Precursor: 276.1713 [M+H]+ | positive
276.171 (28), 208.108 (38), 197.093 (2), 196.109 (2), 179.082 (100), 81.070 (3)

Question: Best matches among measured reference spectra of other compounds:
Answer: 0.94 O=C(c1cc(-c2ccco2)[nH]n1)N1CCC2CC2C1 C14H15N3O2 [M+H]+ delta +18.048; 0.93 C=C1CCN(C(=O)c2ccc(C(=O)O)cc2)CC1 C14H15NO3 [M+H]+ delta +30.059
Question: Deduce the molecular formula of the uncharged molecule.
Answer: C15H21N3O2
Question: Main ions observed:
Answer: 208.108 C10H14N3O2+; 179.082 C9H11N2O2+; 81.070 C6H9+
Question: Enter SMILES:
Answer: CC1=CCCN(C(=O)c2n[nH]c3c2CC(C)OC3C)C1
Question: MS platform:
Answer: Bruker timsTOF Pro 2
Question: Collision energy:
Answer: 20 eV
Question: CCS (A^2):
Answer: 165.2
